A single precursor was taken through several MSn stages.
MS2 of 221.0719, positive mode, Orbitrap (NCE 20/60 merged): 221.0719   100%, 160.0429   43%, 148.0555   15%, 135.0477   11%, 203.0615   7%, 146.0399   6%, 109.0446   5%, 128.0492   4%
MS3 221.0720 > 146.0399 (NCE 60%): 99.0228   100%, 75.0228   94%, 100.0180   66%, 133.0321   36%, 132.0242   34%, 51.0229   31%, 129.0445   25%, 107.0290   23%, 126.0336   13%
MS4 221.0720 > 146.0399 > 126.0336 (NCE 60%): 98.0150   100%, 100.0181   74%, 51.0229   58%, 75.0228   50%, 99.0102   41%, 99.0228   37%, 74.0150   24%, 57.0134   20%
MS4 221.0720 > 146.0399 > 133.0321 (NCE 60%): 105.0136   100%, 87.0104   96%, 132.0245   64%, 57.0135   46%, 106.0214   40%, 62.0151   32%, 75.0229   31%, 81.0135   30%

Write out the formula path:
C11H10FN2O2+ -(C2H5NO2)-> C9H5FN+ -(FH)-> C9H4N+
C11H10FN2O2+ -(C2H5NO2)-> C9H5FN+ -(CH)-> C8H4FN+
{"adduct": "[M+H]+", "formula": "C11H9FN2O2", "smiles": "Cc1cc(F)ccc1-n1ccc(C(=O)O)n1"}
